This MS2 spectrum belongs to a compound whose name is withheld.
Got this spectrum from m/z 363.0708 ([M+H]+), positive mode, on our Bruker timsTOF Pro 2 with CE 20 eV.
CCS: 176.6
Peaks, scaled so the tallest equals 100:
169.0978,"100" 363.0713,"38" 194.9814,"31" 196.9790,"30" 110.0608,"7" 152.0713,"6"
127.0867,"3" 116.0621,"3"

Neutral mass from [M+H]+: 363.0708 - 1.0073 = 362.0635 Da.
Elemental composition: C17H19BrN2O2, +1.5 ppm, RDBE 9.
Can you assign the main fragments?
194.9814 C9H8Br+, loss of C8H12N2O2
169.0978 C8H13N2O2+, loss of C9H7Br
152.0713 C8H10NO2+, loss of C9H10BrN
110.0608 C6H8NO+, loss of C11H12BrNO
The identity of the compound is Cc1noc(C)c1CCC(=O)NC1CCc2c(Br)cccc21, formula C17H19BrN2O2.
